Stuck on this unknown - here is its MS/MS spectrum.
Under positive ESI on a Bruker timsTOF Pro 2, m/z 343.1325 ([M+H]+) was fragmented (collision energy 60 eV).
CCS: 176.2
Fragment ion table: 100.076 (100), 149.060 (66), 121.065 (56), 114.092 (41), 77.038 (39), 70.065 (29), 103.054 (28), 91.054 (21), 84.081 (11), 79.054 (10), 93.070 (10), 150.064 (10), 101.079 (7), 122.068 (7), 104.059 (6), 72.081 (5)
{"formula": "C15H22N2O5S", "name": "3,4-dimethyl-5-{[2-(morpholin-4-yl)ethyl]sulfamoyl}benzoic acid", "smiles": "Cc1cc(C(=O)O)cc(S(=O)(=O)NCCN2CCOCC2)c1C"}
